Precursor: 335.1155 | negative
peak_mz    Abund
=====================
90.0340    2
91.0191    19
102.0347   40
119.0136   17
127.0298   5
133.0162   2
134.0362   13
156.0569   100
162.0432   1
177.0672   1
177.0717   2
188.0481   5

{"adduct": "[M-H]-", "neutral_mass": "336.1222", "formula": "C18H16N4O3", "fragments": "156.0569 C9H6N3-; 102.0347 C7H4N-; 91.0191 C6H3O-", "groups": "methoxy; nitrile; benzene ring", "smiles": "COc1cccc(-c2nnc(NCc3cccc(C#N)c3)o2)c1OC", "name": "3-({[5-(2,3-dimethoxyphenyl)-1,3,4-oxadiazol-2-yl]amino}methyl)benzonitrile", "instrument": "Bruker timsTOF Pro 2", "collision_energy": "40 eV", "ccs": "188.4"}
